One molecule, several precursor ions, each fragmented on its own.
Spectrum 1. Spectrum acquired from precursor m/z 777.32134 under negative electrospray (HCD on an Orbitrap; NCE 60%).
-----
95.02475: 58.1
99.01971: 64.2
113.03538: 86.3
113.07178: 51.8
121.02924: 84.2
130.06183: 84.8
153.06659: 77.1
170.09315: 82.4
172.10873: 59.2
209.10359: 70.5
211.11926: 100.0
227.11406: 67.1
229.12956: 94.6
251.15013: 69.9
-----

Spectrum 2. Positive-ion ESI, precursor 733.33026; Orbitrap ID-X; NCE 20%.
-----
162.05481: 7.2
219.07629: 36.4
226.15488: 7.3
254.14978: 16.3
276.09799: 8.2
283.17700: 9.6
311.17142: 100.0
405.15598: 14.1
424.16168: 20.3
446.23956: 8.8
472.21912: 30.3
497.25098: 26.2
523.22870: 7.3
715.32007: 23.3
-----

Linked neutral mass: 732.3231 from 777.32134 as [M+HCOO]-; 732.3230 from 733.33026 as [M+H]+
Q: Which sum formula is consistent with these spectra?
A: C36H44N8O9
Q: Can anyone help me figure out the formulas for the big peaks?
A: from the [M+H]+ precursor, 715.32007 C36H43N8O8+
Q: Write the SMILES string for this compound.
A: CC(C)C1NC(=O)CNC(=O)C2CCCN2C(=O)C(Cc2c[nH]c3ccccc23)NC(=O)CNC(=O)C(C(O)c2ccc(O)cc2)NC(=O)CNC1=O
